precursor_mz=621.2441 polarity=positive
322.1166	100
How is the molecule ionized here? [2M+Na]+. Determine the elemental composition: C16H17N3O3. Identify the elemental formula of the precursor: C32H34N6NaO6+. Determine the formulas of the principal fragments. 322.1166 C16H17N3NaO3+. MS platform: Bruker timsTOF Pro 2. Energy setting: 40 eV. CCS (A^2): 241.8.
